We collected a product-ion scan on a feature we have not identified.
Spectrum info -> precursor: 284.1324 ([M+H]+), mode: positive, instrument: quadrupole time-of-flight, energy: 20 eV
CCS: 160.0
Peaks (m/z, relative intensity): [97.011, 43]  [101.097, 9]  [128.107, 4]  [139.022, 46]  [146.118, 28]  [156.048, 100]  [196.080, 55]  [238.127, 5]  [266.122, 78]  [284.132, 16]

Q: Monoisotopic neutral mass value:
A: 283.1242
Q: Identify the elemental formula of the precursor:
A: C14H22NO3S+
Q: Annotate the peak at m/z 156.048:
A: C7H10NOS+
Q: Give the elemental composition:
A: C14H21NO3S
Q: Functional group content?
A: carboxylic acid; amide; thiophene
Q: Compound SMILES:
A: CC(C)(NC(=O)CCc1cccs1)C(C)(C)C(=O)O
